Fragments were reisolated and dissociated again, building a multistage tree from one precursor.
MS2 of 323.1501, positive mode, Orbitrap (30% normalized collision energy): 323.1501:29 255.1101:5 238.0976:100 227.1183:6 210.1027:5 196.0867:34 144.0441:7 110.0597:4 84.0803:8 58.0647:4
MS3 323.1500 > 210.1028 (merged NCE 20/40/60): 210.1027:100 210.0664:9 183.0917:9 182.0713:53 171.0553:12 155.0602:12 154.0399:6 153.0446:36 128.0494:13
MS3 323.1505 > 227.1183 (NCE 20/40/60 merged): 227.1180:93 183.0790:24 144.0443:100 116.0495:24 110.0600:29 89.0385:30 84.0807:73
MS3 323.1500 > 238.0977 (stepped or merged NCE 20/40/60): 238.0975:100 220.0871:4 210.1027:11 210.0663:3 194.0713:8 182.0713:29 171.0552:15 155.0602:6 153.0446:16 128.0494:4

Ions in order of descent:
C18H19N4O2+ -(C5H7NO2)-> C13H12N3+
C18H19N4O2+ -(C4H7NO)-> C14H12N3O+
ADDUCT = [M+H]+
FORMULA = C18H18N4O2
SMILES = c1cccc2cc(C#N)c(N3CCOC(C(=O)NC4CC4)C3)nc12
